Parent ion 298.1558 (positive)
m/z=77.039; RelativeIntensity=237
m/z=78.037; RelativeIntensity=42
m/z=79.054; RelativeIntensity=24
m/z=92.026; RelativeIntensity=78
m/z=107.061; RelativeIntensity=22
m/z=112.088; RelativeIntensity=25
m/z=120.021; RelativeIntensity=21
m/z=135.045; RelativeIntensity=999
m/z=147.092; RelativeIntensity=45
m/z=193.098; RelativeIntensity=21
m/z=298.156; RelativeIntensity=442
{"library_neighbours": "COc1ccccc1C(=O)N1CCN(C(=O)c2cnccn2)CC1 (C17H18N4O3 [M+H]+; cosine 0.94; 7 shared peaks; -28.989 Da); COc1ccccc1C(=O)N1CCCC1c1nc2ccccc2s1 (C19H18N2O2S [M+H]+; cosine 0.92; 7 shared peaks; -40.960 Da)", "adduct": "[M+H]+", "formula": "C17H19N3O2", "smiles": "COc1ccccc1C(=O)NC1CCN(c2ccccn2)C1", "instrument": "Bruker timsTOF Pro 2", "collision_energy": "20/40/60 eV combined", "ccs": "170.7"}
